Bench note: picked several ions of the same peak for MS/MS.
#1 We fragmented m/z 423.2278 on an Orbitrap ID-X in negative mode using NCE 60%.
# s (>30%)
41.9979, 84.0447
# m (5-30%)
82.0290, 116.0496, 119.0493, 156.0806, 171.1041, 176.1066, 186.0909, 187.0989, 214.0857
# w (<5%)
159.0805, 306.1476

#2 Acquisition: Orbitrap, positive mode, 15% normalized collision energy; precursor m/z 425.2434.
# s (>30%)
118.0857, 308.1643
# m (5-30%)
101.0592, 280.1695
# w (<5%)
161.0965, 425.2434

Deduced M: 424.2351 from 423.2278 as [M-H]-, 424.2361 from 425.2434 as [M+H]+.
{"formula": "C25H32N2O4", "fragments": "from the [M+H]+ precursor, 308.1643 C20H22NO2+; 280.1695 C19H22NO+; 161.0965 C11H13O+; 118.0857 C5H12NO2+; 101.0592 C5H9O2+", "smiles": "COC(=O)CCCNC(=O)C(Cc1ccccc1)NC(=O)c1ccc(C(C)(C)C)cc1"}
